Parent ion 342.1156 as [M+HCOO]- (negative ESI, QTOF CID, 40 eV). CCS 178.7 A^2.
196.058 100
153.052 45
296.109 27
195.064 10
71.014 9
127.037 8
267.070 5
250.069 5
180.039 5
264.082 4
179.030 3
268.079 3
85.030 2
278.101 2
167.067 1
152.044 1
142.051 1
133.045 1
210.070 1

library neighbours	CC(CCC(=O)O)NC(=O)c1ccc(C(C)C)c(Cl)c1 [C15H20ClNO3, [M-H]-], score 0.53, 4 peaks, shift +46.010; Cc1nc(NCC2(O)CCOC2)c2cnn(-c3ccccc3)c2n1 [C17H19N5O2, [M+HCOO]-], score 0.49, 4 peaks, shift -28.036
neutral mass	297.1176
candidate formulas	C12H22Cl2FN3 (-0.3 ppm), C11H16FN7S (+0.7 ppm), C15H17F2NO3 (-0.9 ppm), C12H18F3NO4 (-4.7 ppm), C10H21ClFN5S (-5.5 ppm); 28 CHNOPSFCl formulas within 10 ppm
formula	C15H17F2NO3
precursor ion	C16H18F2NO5-
fragments	296.109 C15H16F2NO3-, 196.058 C10H8F2NO-, 153.052 C9H7F2-
smiles	C(=O)(NCC1(O)CCOC1)C1CC1c1ccc(F)c(F)c1
name	2-(3,4-difluorophenyl)-N-[(3-hydroxyoxolan-3-yl)methyl]cyclopropane-1-carboxamide
